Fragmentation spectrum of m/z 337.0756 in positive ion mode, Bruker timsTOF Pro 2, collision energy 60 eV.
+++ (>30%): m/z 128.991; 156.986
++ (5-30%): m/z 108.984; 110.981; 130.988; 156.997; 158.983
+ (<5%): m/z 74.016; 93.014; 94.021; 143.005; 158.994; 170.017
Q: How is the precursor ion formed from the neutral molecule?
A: [M+H]+
Q: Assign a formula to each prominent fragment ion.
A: 156.986 C7H3ClFO+; 128.991 C6H3ClF+; 108.984 C6H2Cl+
Q: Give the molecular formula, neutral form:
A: C16H14ClFN2O3
Q: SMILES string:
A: COC(=O)CN(C(=O)c1cccc(F)c1Cl)c1cccc(C)n1
